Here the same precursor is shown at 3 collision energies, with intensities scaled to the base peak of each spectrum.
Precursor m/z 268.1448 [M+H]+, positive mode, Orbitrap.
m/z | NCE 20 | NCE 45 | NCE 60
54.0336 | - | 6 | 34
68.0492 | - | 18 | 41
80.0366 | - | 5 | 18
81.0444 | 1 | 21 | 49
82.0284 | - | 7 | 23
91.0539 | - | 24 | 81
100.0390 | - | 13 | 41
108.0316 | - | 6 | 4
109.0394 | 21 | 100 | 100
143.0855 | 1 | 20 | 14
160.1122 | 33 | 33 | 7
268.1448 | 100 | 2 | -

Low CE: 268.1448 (C16H18N3O+) most intense. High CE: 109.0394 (C5H5N2O+) most intense.
- MolecularFormula: C16H17N3O
- Proposed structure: O=C(c1ccnnc1)N1CCC(Cc2ccccc2)C1
